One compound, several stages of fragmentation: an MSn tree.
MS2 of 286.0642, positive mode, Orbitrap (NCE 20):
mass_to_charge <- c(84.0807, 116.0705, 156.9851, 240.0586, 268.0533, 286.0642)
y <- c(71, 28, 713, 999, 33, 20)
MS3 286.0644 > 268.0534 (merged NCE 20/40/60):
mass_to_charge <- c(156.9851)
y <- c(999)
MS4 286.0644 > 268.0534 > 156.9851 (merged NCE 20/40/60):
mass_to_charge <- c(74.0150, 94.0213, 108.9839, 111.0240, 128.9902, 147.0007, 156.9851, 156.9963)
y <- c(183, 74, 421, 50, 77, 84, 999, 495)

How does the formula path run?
C13H14ClFNO3+ -(H2O)-> C13H12ClFNO2+ -(C6H9NO)-> C7H3ClFO+
ADDUCT: [M+H]+
FORMULA: C13H13ClFNO3
SMILES: O=C(O)C1(NC(=O)c2cccc(F)c2Cl)CCCC1
